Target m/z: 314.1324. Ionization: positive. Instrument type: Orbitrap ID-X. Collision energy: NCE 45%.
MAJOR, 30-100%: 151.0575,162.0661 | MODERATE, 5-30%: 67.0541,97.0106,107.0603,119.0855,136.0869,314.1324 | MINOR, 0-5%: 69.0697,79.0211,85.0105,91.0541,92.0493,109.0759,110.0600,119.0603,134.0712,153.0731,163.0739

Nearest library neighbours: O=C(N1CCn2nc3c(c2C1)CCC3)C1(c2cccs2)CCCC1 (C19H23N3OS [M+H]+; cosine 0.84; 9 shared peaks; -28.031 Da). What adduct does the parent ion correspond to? [M+H]+. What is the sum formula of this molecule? C17H19N3OS. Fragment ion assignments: 162.0661 C8H8N3O+, 151.0575 C9H11S+, 107.0603 C6H7N2+. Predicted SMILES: O=C(N1CCc2ncncc2C1)C1(c2cccs2)CCCC1.
